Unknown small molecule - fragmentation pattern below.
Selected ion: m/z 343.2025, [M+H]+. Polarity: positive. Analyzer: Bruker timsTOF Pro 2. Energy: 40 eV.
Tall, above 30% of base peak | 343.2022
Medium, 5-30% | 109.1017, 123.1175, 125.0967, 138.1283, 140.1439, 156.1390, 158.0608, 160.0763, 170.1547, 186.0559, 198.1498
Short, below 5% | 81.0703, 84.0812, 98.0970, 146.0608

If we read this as [M+H]+, the neutral should be 343.2025 - 1.0073 = 342.1952 Da.
Formula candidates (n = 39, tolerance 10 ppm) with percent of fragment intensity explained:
C11H28FN6O3P +2.2 ppm, 83%
C20H26N2O3 +2.6 ppm, 100%
C14H27N6O2P +5.6 ppm, 81%
Given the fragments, C20H26N2O3 is the most plausible formula (+2.6 ppm; RDBE 9).
The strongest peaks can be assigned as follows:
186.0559 C11H8NO2+, loss of C9H19NO
170.1547 C10H20NO+, loss of C10H7NO2
158.0608 C10H8NO+, loss of C10H19NO2
156.1390 C9H18NO+, loss of C11H9NO2
140.1439 C9H18N+, loss of C11H9NO3
138.1283 C9H16N+, loss of C11H11NO3
125.0967 C8H13O+, loss of C12H14N2O2
Our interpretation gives 1-{2-[3-(hydroxymethyl)-3-(propan-2-yl)piperidin-1-yl]-2-oxoethyl}-1,4-dihydroquinolin-4-one (C20H26N2O3): CC(C)C1(CO)CCCN(C(=O)Cn2ccc(=O)c3ccccc32)C1
